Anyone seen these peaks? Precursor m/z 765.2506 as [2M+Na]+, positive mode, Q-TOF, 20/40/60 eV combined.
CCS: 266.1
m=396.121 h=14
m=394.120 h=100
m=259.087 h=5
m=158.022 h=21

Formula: C19H21N3O3S
Fragments: 394.120 C19H21N3NaO3S+; 158.022 C7H5NNaO2+
Groups: amide; thioether; benzene ring; pyridine
Smiles: c1(=O)[nH]c(C)ccc1C(=O)N1CSCC1C(=O)Nc1ccc(C)c(C)c1
